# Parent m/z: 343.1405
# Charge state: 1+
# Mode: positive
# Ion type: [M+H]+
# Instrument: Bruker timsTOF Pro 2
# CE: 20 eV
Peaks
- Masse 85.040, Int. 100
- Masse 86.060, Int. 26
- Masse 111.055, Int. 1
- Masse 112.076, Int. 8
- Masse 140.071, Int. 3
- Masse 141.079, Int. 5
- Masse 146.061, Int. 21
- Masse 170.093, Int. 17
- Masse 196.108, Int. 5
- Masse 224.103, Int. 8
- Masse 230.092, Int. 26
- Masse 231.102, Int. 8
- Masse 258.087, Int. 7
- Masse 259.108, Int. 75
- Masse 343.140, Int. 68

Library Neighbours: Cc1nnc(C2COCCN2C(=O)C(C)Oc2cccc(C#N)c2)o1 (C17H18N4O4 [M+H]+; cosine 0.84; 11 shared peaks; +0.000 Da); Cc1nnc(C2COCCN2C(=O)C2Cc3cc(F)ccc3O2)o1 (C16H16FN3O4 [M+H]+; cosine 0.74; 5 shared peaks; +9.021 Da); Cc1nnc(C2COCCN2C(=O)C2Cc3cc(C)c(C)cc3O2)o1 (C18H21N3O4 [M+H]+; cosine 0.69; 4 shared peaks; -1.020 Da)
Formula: C17H18N4O4
Smiles: Cc1nnc(C2COCCN2C(=O)C(C)Oc2ccccc2C#N)o1
Name: 2-({1-[3-(5-methyl-1,3,4-oxadiazol-2-yl)morpholin-4-yl]-1-oxopropan-2-yl}oxy)benzonitrile
